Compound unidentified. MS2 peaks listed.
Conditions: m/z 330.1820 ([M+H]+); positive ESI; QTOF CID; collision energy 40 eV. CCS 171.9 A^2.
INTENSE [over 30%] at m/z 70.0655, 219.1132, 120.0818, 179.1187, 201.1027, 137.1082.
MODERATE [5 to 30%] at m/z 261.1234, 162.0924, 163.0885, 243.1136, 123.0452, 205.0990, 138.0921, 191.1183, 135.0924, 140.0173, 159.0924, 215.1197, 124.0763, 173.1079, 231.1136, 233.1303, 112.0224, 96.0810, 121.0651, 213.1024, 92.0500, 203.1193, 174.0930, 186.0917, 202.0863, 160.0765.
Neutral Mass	329.1739
Precursor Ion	C18H24N3O3+
Fragments	219.1132 C12H15N2O2+; 201.1027 C12H13N2O+; 179.1187 C10H15N2O+; 120.0818 C8H10N+; 70.0655 C4H8N+
Diagnostic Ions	70.0655 = pyrrolinium (proline/pyrrolidine immonium)
Formula	C18H23N3O3
Rdbe	9
Groups	amide, lactam, benzene ring
Smiles	CC(=O)Nc1c(C)ccc(NC(=O)C2CC(=O)N(C3CC3)C2)c1C
Name	1-cyclopropyl-N-(3-acetamido-2,4-dimethylphenyl)-5-oxopyrrolidine-3-carboxamide
